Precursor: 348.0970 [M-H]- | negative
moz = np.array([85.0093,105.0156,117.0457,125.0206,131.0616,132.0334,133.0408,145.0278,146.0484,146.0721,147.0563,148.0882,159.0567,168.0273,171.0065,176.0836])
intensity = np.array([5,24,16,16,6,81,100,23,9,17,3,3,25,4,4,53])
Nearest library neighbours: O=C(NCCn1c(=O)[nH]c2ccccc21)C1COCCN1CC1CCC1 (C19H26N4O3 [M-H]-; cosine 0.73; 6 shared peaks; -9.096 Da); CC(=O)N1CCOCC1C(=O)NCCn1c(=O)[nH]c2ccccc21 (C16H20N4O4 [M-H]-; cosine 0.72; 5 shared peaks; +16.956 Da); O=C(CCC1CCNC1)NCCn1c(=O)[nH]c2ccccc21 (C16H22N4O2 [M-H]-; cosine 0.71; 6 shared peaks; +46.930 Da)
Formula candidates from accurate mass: C17H14F3N3O2 (+1.3 ppm), C11H16F5N3O4 (-5.2 ppm), C12H17F2N5O3S (+6.5 ppm); 89 CHNOPSFCl formulas within 10 ppm
Which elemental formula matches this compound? C17H14F3N3O2
Precursor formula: C17H13F3N3O2-
Determine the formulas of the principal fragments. 159.0567 C9H7N2O-; 133.0408 C7H5N2O-; 132.0334 C7H4N2O-
Deduced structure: O=C(Cc1cc(F)c(F)cc1F)NCCn1c(=O)[nH]c2ccccc21
Instrument: Bruker timsTOF Pro 2
Which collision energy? 60 eV
Collision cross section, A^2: 177.6
